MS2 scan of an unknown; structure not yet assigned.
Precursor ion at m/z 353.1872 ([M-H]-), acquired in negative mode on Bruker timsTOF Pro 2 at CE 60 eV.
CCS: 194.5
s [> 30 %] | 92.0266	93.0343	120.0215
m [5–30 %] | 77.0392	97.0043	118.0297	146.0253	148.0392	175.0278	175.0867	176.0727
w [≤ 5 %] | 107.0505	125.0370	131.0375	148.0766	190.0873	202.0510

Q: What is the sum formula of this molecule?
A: C21H26N2O3
Q: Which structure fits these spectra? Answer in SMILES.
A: COc1ccc(C(=O)NC(C(=O)NC(C)c2ccccc2)C(C)C)cc1
